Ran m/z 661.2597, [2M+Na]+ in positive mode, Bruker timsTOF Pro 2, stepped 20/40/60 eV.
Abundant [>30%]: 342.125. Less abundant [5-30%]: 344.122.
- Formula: C16H21N3O2S
- Elemental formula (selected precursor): C32H42N6NaO4S2+
